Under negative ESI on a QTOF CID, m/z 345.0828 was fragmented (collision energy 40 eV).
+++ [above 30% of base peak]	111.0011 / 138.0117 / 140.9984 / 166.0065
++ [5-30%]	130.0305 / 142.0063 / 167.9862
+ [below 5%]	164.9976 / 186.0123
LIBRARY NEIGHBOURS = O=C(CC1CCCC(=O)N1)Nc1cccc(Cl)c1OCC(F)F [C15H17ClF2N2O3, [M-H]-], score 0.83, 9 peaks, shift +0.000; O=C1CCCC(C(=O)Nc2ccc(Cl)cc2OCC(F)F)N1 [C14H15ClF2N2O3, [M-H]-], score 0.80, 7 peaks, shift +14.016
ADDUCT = [M-H]-
FORMULA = C15H17ClF2N2O3
PRECURSOR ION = C15H16ClF2N2O3-
FRAGMENTS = 167.9862 C7H3ClNO2-, 166.0065 C8H5ClNO-, 142.0063 C6H5ClNO-, 138.0117 C7H5ClN-
GROUPS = amide, lactam, benzene ring, aryl chloride
SMILES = O=C(CC1CCCC(=O)N1)Nc1ccc(Cl)cc1OCC(F)F
NAME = N-[4-chloro-2-(2,2-difluoroethoxy)phenyl]-2-(6-oxopiperidin-2-yl)acetamide
